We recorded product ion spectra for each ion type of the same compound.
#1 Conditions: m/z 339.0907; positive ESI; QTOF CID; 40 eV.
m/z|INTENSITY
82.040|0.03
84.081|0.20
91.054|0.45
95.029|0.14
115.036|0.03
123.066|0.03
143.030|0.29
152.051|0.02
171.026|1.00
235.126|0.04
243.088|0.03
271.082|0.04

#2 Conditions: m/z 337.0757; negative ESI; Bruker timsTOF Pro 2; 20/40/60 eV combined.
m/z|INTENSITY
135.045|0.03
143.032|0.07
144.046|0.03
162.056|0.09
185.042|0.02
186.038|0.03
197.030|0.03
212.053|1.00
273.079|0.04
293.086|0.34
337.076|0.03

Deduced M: 338.0834 from 339.0907 as [M+H]+, 338.0830 from 337.0757 as [M-H]-.
MolecularFormula:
C14H12F2N4O4
Peak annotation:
from the [M-H]- precursor, 293.086 C13H11F2N4O2-, 273.079 C13H10FN4O2-, 212.053 C10H8F2NO2-, 162.056 C9H8NO2-, 143.032 C7H5F2O-
Inferred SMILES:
C(=O)(c1cccc(OC(F)F)c1)N1Cc2nncn2CC1C(=O)O
Compound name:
7-[3-(difluoromethoxy)benzoyl]-5H,6H,7H,8H-[1,2,4]triazolo[4,3-a]pyrazine-6-carboxylic acid
